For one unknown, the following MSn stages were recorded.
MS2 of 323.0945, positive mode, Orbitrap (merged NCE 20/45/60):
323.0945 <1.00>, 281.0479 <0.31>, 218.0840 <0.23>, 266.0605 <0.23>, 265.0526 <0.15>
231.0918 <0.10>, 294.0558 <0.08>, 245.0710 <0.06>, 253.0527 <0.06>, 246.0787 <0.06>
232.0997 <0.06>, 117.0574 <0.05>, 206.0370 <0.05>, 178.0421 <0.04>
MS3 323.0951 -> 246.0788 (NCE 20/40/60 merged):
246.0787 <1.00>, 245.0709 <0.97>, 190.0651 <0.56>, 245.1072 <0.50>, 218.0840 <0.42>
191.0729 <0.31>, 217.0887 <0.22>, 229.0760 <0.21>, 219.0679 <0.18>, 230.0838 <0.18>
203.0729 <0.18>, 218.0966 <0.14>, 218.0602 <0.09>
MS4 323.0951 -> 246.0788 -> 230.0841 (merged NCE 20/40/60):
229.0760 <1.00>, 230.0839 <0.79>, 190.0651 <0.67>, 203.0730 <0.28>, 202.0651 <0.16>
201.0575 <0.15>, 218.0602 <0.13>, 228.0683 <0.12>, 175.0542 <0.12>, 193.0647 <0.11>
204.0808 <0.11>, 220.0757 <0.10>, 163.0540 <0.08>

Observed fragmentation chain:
C19H16ClN2O+ -(C3H6Cl)-> C16H10N2O+ -(O)-> C16H10N2+
Question: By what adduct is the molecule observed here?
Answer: [M+H-H2O]+
Question: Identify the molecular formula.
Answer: C19H17ClN2O2
Question: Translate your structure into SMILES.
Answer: CCCN1C(=O)C(O)(c2c[nH]c3ccccc23)c2cc(Cl)ccc21
Question: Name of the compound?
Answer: 5-chloro-1-propyl-3-hydroxy-1,3-dihydro-3,3'-(1'H,2H)-bisindol-2-one
